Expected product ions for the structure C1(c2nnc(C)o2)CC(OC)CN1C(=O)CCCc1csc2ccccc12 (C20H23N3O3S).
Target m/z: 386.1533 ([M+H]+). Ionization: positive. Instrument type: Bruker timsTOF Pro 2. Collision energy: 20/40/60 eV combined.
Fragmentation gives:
m/z	100.0763	203.0533	147.0269	184.1088	386.1537	68.0506	175.0583	185.0426	161.0428	85.0405	142.0782	184.0347	134.0191
Abund	100.0	50.7	41.4	28.1	26.4	23.5	15.7	14.9	4.8	4.1	3.9	3.3	3.1
ion	C5H10NO+	C12H11OS+	C9H7S+	C8H14N3O2+	C20H24N3O3S+	C4H6N+	C11H11S+	C12H9S+	C10H9S+	C3H5N2O+	-	C12H8S+	C8H6S+
